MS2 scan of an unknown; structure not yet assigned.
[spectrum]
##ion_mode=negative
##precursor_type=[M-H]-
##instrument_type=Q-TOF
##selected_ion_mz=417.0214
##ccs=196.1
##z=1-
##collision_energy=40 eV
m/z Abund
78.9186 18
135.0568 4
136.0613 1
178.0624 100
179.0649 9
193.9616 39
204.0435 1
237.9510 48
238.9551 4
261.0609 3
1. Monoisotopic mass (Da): 418.0277
2. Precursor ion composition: C17H14BrN4O4-
3. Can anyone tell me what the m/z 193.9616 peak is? C8H5BrN-
4. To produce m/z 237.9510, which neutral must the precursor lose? C8H9N3O2
5. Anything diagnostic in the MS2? 78.9186 = bromide
6. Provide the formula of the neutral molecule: C17H15BrN4O4
7. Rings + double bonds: 12
8. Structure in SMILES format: NC(=O)c1cc(NC(=O)CNC(=O)c2cccc(Br)c2)cc(C(N)=O)c1
9. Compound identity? 5-{2-[(3-bromophenyl)formamido]acetamido}benzene-1,3-dicarboxamide
